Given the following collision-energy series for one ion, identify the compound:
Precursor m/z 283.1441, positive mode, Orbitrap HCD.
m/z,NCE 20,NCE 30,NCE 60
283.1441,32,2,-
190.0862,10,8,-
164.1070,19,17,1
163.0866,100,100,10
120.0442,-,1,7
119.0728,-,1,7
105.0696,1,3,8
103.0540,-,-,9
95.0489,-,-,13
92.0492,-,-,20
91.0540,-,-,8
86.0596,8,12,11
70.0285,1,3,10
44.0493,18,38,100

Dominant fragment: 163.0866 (C9H11N2O+) at low energy, 44.0493 (C2H6N+) at high energy.
adduct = [M+H]+
formula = C17H18N2O2
smiles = O=C(Nc1ccccc1)N1CCOCC1c1ccccc1
